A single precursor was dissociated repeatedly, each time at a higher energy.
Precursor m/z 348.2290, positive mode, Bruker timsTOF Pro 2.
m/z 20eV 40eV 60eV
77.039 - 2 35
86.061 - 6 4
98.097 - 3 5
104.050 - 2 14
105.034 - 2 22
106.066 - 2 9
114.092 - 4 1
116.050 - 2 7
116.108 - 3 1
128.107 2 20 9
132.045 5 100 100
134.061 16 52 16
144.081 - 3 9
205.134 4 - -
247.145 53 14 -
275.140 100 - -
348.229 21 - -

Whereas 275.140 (C15H19N2O3+) is the most intense fragment under gentle conditions, 132.045 (C8H6NO+) prevails under harsh ones.
Adduct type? [M+H]+
Q: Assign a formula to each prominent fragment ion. 275.140 C15H19N2O3+, 247.145 C14H19N2O2+, 134.061 C8H8NO+, 132.045 C8H6NO+, 128.107 C7H14NO+, 105.034 C7H5O+, 104.050 C7H6N+, 77.039 C6H5+
Molecular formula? C19H29N3O3
Q: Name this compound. 2-{[2-(2,6-dimethylmorpholin-4-yl)-2-oxoethyl]amino}-N,N-diethylbenzamide
Report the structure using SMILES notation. CCN(CC)C(=O)c1ccccc1NCC(=O)N1CC(C)OC(C)C1
